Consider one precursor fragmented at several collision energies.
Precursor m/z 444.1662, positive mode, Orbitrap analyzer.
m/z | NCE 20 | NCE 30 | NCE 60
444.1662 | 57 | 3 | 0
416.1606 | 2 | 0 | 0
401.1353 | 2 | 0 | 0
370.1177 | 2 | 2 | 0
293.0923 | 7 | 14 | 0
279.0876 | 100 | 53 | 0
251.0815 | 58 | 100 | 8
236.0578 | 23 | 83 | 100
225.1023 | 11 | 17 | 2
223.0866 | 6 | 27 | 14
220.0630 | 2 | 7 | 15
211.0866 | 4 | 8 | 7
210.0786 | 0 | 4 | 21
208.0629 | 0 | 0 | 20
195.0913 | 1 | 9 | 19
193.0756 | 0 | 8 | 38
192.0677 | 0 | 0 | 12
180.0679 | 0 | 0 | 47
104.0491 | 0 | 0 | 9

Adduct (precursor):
[M+H]+
Which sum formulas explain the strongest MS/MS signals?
279.0876 C15H11N4O2+
Formula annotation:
C24H21N5O4
Which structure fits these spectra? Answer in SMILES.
c1ccc(NC(=O)c2nnn(-c3ccccc3OC)c2-c2ccccn2)cc1C(=O)OCC
